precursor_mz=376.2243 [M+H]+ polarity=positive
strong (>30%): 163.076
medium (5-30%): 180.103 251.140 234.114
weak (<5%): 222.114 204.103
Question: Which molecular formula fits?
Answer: C20H29N3O4
Question: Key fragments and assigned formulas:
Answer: 251.140 C13H19N2O3+; 180.103 C10H14NO2+; 163.076 C10H11O2+
Question: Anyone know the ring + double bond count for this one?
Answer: 8
Question: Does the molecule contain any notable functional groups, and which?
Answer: amide; urea; benzene ring
Question: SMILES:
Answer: O=C(CCNC(=O)NC1CCCCC1)NCCc1ccc2c(c1)OCCO2
Question: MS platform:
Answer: Bruker timsTOF Pro 2
Question: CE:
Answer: 40 eV
Question: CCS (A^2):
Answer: 195.8
